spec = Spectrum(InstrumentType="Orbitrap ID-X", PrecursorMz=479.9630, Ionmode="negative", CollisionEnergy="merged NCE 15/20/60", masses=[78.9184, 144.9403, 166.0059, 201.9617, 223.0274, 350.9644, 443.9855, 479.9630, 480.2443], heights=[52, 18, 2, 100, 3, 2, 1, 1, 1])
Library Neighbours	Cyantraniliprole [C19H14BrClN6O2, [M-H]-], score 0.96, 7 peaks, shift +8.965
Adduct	[M-H]-
Formula	C18H14BrCl2N5O2
Fragments	223.0274 C10H8ClN2O2-, 144.9403 C3H2BrN2-, 78.9184 Br-
Rdbe	13
Groups	amide, benzene ring, pyridine, pyrazole, aryl chloride, aryl bromide
Smiles	c1c(Br)nn(-c2ncccc2Cl)c1C(=O)Nc1c(C)cc(Cl)cc1C(=O)NC
Name	Chlorantraniliprole
